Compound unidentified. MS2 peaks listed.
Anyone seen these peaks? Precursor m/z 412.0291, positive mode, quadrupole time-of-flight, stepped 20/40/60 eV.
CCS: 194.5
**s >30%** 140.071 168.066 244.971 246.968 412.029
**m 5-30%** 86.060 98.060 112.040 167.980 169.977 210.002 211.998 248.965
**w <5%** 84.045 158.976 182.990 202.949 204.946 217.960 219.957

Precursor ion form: [M+H]+
Candidate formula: C17H15Cl2N3O3S
Give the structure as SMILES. O=C(CCCN1C(=O)CCC1=O)Nc1nc(-c2cc(Cl)ccc2Cl)cs1
